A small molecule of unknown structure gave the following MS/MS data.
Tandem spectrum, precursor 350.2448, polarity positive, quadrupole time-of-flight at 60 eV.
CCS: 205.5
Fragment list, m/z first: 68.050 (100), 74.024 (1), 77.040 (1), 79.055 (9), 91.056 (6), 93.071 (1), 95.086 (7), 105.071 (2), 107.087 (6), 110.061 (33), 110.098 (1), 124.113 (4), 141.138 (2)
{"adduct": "[M+H]+", "neutral_mass": "349.2365", "precursor_ion": "C19H32N3O3+", "fragments": "110.061 C6H8NO+, 107.087 C8H11+, 95.086 C7H11+, 79.055 C6H7+, 68.050 C4H6N+", "formula": "C19H31N3O3", "rdbe": "6", "groups": "secondary amine, carbamate", "smiles": "Cc1noc(C)c1CNC1CCC2(CC1)CN(C(=O)OC(C)(C)C)C2"}
